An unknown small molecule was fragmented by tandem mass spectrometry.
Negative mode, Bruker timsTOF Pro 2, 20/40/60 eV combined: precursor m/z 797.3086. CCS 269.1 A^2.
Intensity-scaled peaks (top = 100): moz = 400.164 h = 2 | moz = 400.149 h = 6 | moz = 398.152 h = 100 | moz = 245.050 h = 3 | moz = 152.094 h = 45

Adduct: [2M-H]-. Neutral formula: C19H22ClN7O. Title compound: 2-[1-(4-chlorophenyl)-3,5-dimethyl-1H-pyrazol-4-yl]-1-[4-(1H-1,2,4-triazol-3-yl)piperazin-1-yl]ethan-1-one. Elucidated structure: Cc1nn(-c2ccc(Cl)cc2)c(C)c1CC(=O)N1CCN(c2nc[nH]n2)CC1.
